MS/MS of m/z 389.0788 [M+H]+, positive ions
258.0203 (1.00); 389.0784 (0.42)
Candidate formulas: C16H15F3N2O4S (+2.7 ppm), C9H10ClF5N10 (+4.3 ppm), C19H18ClN2O3P (-7.3 ppm), C22H10F6 (+7.4 ppm); 205 CHNOPSFCl formulas within 10 ppm. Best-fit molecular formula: C16H15F3N2O4S. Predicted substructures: carboxylic acid, amide, benzene ring, morpholine, thiazole, trifluoromethyl. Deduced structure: O=C(O)C1CN(C(=O)CCc2nc3cc(C(F)(F)F)ccc3s2)CCO1. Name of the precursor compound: 4-{3-[5-(trifluoromethyl)-1,3-benzothiazol-2-yl]propanoyl}morpholine-2-carboxylic acid. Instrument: Bruker timsTOF Pro 2. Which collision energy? 20 eV. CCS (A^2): 183.6.
